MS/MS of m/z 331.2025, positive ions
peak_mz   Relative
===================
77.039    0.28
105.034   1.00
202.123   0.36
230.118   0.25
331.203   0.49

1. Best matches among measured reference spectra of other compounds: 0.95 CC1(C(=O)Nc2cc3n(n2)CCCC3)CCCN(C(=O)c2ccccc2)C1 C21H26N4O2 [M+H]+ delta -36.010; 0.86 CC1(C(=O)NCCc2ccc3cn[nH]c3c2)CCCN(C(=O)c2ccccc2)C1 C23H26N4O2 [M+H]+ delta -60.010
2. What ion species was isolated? [M+H]+
3. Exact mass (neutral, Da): 330.1943
4. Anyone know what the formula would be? C19H26N2O3
5. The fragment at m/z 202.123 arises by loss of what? C6H11NO2
6. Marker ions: 105.034 = benzoyl; 77.039 = phenyl
7. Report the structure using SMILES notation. CCC1(O)CN(C(=O)C2(C)CCCN(C(=O)c3ccccc3)C2)C1
8. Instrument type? Bruker timsTOF Pro 2
9. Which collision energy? stepped 20/40/60 eV
10. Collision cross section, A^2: 180.4
